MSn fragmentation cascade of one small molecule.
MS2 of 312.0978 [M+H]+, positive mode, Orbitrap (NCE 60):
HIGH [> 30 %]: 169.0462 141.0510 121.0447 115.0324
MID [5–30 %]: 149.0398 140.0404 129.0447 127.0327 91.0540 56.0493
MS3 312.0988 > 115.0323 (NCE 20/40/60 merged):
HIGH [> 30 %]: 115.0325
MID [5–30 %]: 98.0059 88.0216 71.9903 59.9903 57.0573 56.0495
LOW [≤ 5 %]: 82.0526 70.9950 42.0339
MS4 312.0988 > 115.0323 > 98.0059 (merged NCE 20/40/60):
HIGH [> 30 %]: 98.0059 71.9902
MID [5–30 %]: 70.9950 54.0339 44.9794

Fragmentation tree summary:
C14H16F2N3OS+ -(C10H9F2NO)-> C4H7N2S+ -(H3N)-> C4H4NS+
{"formula": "C14H15F2N3OS", "name": "Etamicastat", "smiles": "NCCc1c[nH]c(=S)n1C1COc2c(F)cc(F)cc2C1"}
